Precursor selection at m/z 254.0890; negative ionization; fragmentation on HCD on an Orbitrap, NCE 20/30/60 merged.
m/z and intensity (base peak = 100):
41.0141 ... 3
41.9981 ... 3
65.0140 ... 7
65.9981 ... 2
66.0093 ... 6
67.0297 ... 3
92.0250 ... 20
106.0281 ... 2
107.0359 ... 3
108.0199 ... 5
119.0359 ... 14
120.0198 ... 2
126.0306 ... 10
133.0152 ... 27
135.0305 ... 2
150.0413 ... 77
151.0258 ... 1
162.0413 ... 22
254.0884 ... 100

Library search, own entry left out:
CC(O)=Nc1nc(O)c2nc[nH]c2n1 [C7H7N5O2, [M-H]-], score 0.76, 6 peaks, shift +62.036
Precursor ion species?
[M-H]-
Empirical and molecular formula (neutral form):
C9H13N5O4
What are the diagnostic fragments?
41.9981 = cyanate
Compound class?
Purines and purine derivatives
Best-matching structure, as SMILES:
Nc1nc(=O)c2ncn(COC(CO)CO)c2[nH]1
Name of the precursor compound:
Ganciclovir
